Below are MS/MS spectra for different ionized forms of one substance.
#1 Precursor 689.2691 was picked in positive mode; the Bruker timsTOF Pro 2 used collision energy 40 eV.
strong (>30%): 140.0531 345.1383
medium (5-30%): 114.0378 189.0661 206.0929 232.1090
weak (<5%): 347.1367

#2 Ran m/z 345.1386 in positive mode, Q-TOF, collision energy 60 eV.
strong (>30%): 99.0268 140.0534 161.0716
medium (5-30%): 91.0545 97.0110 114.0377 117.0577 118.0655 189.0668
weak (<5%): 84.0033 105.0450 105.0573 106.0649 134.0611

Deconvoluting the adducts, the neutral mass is 344.1309 from 689.2691 as [2M+H]+; 344.1313 from 345.1386 as [M+H]+.
1. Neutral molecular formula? C17H20N4O2S
2. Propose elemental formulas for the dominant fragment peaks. from the [2M+H]+ precursor, 232.1090 C12H14N3O2+; 206.0929 C10H12N3O2+; 189.0661 C10H9N2O2+; 140.0531 C7H10NS+; 114.0378 C5H8NS+
3. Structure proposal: Cc1nc(C)c(C(C)NC(=O)c2cccc(N3CCNC3=O)c2)s1
